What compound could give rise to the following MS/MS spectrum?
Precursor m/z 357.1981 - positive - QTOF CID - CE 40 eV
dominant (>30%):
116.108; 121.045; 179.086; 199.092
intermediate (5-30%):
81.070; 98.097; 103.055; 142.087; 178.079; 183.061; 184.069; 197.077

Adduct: [M+H]+
Neutral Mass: 356.1900
Precursor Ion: C21H26FN2O2+
Fragments: 199.092 C14H12F+; 142.087 C7H12NO2+; 121.045 C8H6F+; 116.108 C6H14NO+; 98.097 C6H12N+
Formula: C21H25FN2O2
Rdbe: 10
Groups: alcohol, urea, benzene ring, piperidine, aryl fluoride
Smiles: C(Cc1ccccc1)(NC(=O)N1CCC(CO)CC1)c1ccccc1F
Name: N-[1-(2-fluorophenyl)-2-phenylethyl]-4-(hydroxymethyl)piperidine-1-carboxamide
